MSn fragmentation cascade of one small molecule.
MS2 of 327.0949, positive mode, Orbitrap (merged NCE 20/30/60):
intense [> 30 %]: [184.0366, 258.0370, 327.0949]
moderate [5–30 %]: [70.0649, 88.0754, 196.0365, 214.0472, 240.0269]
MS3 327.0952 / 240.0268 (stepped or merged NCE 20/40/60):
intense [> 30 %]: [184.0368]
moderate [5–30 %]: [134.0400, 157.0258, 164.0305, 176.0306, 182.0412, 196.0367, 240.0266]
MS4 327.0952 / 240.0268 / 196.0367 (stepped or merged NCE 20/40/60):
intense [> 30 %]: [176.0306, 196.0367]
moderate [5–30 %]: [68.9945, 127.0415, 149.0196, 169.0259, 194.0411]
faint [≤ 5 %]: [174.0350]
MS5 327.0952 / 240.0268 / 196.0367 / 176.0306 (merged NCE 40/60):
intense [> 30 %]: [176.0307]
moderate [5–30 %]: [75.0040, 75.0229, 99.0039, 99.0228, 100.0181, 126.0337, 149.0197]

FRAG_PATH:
C15H14F3N2O3+, minus C4H9NO gives C11H5F3NO2+, minus CO2 gives C10H5F3N+, minus FH gives C10H4F2N+
adduct	[M+H]+
formula	C15H13F3N2O3
smiles	CC1(O)CN(C(=O)c2cc3ccc(C(F)(F)F)cc3[nH]c2=O)C1
